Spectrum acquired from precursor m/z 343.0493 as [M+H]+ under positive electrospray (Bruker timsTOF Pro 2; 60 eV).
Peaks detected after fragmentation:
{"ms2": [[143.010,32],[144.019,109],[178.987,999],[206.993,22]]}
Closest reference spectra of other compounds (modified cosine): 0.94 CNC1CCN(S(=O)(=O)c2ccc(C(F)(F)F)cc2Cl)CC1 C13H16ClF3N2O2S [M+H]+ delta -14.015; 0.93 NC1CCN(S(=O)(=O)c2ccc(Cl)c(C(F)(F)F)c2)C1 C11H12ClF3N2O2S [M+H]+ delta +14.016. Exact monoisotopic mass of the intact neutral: 342.0417. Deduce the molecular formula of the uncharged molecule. C12H14ClF3N2O2S. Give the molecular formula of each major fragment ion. 178.987 C7H3ClF3+; 144.019 C7H3F3+; 143.010 C7H2F3+. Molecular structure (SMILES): NC1CCN(S(=O)(=O)c2ccc(C(F)(F)F)cc2Cl)CC1.
